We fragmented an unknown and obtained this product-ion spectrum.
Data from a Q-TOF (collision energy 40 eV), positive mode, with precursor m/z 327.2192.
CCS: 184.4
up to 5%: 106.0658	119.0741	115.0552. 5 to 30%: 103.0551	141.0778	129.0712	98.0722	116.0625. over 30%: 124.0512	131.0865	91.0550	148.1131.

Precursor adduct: [M+H]+. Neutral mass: 326.2107. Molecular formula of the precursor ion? C19H27N4O+. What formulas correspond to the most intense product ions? 148.1131 C10H14N+, 141.0778 C5H9N4O+, 131.0865 C10H11+, 129.0712 C10H9+, 124.0512 C5H6N3O+, 103.0551 C8H7+, 98.0722 C4H8N3+, 91.0550 C7H7+. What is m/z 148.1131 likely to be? C10H14N+. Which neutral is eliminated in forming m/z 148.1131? C9H13N3O. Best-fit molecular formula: C19H26N4O. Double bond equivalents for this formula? 9. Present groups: urea; benzene ring; pyrazole. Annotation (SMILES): Cc1cc(NC(=O)NCC2(c3ccccc3)CC2)n(C(C)(C)C)n1.
